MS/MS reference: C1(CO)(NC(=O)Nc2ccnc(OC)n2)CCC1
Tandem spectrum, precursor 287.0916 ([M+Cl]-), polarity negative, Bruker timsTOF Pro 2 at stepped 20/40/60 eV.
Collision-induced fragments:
m/z|Intensität [%]|Zuordnung
124.050|100|C5H6N3O-
124.055|31|
251.115|17|C11H15N4O3-
